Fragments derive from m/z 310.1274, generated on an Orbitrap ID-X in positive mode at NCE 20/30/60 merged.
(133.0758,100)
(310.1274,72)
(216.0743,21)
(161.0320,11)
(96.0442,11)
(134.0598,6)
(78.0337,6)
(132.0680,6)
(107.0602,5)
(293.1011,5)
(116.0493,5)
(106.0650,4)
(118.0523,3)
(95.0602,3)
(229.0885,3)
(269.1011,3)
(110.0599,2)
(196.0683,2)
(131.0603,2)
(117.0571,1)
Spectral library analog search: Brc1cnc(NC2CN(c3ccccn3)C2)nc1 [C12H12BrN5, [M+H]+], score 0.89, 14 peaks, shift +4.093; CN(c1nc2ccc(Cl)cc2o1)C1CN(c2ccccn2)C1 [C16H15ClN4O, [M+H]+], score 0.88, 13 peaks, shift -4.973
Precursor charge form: [M+H]+
Formulas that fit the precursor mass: C14H14F3N5 (0.0 ppm), C10H20ClN5O4 (-0.8 ppm), C13H21F2NO3S (-2.9 ppm); 12 CHNOPSFCl formulas within 5 ppm
Q: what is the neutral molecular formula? C14H14F3N5
Which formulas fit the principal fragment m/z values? 216.0743 C9H9F3N3+; 161.0320 C6H4F3N2+; 133.0758 C8H9N2+
Functional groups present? pyridine, pyrimidine, trifluoromethyl
Proposed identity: 2-methyl-N-[1-(pyridin-2-yl)azetidin-3-yl]-6-(trifluoromethyl)pyrimidin-4-amine
SMILES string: c1(NC2CN(c3ccccn3)C2)cc(C(F)(F)F)nc(C)n1
